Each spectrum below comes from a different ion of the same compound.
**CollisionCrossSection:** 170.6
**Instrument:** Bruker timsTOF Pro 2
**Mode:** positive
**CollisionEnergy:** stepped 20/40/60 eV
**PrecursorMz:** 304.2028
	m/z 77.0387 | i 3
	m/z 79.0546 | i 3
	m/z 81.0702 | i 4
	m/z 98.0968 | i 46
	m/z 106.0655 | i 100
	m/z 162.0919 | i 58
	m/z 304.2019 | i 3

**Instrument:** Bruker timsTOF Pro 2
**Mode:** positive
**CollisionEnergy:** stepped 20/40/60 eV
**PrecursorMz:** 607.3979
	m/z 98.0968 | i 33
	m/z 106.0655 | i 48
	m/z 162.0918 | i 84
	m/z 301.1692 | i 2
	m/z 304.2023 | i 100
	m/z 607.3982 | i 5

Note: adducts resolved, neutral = 303.1955 from 304.2028 as [M+H]+; 303.1953 from 607.3979 as [2M+H]+.
1. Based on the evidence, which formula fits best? C17H25N3O2
2. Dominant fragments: from the [M+H]+ precursor, 162.0919 C10H12NO+, 106.0655 C7H8N+, 98.0968 C6H12N+, 81.0702 C6H9+, 79.0546 C6H7+
3. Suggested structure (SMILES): CCNC(=O)c1ccc(CNC(=O)C2(N)CCCCC2)cc1
